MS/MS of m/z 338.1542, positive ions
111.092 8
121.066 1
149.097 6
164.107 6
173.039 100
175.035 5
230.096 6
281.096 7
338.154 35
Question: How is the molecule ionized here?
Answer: [M+H]+
Question: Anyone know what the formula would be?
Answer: C16H23N3O3S
Question: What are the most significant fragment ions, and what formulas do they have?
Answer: 230.096 C9H16N3O2S+; 164.107 C10H14NO+; 149.097 C10H13O+; 111.092 C6H11N2+
Question: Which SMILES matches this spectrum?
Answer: Cc1ccc(OCC(C)NS(=O)(=O)c2c(C)nn(C)c2C)cc1
Question: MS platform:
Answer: Bruker timsTOF Pro 2
Question: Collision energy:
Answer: 20 eV
Question: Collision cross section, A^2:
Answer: 171.1
